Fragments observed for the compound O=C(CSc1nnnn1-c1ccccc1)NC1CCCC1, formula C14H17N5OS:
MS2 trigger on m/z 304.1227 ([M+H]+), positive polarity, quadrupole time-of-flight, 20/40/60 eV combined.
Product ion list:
- intense (over 30%): 158.0642, 130.0690, 90.0009
- moderate (5 to 30%): 304.1233, 163.0330, 119.0606, 82.0652, 69.0698
Ion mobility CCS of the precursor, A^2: 173.2
